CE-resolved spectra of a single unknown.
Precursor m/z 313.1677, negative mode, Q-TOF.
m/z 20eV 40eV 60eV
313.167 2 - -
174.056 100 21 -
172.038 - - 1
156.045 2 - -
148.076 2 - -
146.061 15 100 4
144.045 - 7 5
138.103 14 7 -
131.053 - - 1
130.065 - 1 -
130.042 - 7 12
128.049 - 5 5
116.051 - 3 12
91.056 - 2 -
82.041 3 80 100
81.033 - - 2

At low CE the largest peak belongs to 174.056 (C10H8NO2-); by high CE, 82.041 (C3H4N3-) is largest.
Q: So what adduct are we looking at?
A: [M-H]-
Q: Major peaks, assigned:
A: 174.056 C10H8NO2-; 146.061 C9H8NO-; 138.103 C7H12N3-; 130.042 C7H4N3-; 116.051 C8H6N-; 82.041 C3H4N3-
Q: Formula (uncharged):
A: C17H22N4O2
Q: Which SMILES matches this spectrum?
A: CCCCn1nccc1NC(=O)NC1c2ccccc2CC1O
